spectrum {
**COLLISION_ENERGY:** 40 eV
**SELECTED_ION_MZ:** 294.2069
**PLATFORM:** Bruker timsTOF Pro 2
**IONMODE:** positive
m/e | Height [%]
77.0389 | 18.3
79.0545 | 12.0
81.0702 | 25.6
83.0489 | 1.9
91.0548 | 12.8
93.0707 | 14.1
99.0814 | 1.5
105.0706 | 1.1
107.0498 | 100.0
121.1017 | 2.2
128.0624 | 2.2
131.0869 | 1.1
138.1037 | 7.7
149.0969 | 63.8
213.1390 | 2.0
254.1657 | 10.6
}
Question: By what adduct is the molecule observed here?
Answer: [M+H]+
Question: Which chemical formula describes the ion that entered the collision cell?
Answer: C17H28NO3+
Question: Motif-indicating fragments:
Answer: 91.0548 = benzyl/tropylium; 77.0389 = phenyl
Question: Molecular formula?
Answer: C17H27NO3
Question: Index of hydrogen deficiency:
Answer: 5
Question: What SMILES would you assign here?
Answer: CC(C)Oc1cccc(CNC2(CCO)CCOCC2)c1
